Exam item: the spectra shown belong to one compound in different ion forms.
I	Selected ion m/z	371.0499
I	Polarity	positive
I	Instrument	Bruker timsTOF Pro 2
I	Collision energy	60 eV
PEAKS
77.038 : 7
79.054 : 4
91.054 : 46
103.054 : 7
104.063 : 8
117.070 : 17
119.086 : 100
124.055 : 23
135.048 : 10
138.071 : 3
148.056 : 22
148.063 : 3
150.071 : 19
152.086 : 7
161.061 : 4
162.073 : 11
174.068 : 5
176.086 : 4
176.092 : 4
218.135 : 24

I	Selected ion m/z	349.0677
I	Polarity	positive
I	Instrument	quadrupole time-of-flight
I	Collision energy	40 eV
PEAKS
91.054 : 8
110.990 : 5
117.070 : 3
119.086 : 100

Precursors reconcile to 348.0607 from 371.0499 as [M+Na]+; 348.0604 from 349.0677 as [M+H]+.
Formula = C16H16N2O3S2
Fragments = from the [M+H]+ precursor, 119.086 C9H11+, 91.054 C7H7+
Smiles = Cc1cc(C)cc(CS(=O)(=O)Cc2noc(-c3ccsc3)n2)c1
